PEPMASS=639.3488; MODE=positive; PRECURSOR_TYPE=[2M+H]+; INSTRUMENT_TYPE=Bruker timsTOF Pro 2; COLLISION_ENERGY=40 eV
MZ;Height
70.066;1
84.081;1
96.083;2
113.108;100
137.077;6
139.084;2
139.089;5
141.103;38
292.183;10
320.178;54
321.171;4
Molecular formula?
C17H22FN3O2
Major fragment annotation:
141.103 C7H13N2O+, 137.077 C9H10F+, 113.108 C6H13N2+
Please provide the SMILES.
Cc1cc(F)ccc1CCNC(=O)N1CCN(C2CC2)C(=O)C1
State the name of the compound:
4-cyclopropyl-N-[2-(4-fluoro-2-methylphenyl)ethyl]-3-oxopiperazine-1-carboxamide
